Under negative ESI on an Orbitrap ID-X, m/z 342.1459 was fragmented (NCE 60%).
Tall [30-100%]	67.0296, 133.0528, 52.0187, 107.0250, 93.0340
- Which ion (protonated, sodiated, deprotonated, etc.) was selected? [M-H]-
- what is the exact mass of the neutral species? 343.1532
- Which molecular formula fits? C18H21N3O4
- Ion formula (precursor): C18H20N3O4-
- Exercise: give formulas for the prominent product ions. 107.0250 C5H3N2O-; 93.0340 C6H5O-; 67.0296 C3H3N2-; 52.0187 C3H2N-
- Propose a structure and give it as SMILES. CCOc1ccc(C2CCCN2C(=O)Cn2ccc(C(=O)O)n2)cc1
